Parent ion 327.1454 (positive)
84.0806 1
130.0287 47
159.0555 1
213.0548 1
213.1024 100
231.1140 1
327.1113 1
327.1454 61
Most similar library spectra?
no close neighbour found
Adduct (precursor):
[M+H]+
Q: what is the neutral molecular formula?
C17H18N4O3
Which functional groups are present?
amide; nitrile; benzene ring; piperidine
Please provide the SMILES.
Cc1noc(COC2CCCN(C(=O)c3ccc(C#N)cc3)C2)n1
Name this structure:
4-{3-[(3-METHYL-1,2,4-OXADIAZOL-5-YL)METHOXY]PIPERIDINE-1-CARBONYL}BENZONITRILE
Which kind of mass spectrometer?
Orbitrap ID-X
Collision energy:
NCE 20
